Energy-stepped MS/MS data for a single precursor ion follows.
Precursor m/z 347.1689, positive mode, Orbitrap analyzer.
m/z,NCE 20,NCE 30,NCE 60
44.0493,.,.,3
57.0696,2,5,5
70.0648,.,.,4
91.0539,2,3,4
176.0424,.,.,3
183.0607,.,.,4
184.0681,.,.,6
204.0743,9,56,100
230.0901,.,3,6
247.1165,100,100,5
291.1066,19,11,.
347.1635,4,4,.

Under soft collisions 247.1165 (C10H14F3N4+) leads; under hard collisions 204.0743 (C8H9F3N3+) leads.
- Ion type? [M+H]+
- What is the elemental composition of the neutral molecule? C15H21F3N4O2
- Please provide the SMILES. O=C(OC(C)(C)C)N1CCN(c2nc(C)cc(C(F)(F)F)n2)CC1
- Name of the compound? tert-butyl 4-[4-methyl-6-(trifluoromethyl)pyrimidin-2-yl]piperazine-1-carboxylate
